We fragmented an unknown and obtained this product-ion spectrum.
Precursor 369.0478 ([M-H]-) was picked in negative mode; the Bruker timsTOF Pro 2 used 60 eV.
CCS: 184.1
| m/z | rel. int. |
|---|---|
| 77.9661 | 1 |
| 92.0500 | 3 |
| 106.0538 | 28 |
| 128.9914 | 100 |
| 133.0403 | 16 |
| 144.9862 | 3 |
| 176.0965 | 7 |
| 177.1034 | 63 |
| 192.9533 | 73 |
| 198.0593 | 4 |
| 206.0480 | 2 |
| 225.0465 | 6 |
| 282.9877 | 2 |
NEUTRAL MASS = 370.0554
PRECURSOR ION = C16H15ClFN2O3S-
FRAGMENTS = 192.9533 C6H3ClFO2S-, 177.1034 C10H13N2O-, 133.0403 C7H5N2O-, 128.9914 C6H3ClF-, 106.0538 C6H6N2-
FORMULA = C16H16ClFN2O3S
RDBE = 9
GROUPS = amide; aniline nitrogen; sulfonamide; benzene ring; aryl fluoride; aryl chloride
SMILES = c1cc(NC(=O)C(C)C)ccc1NS(=O)(=O)c1ccc(F)c(Cl)c1
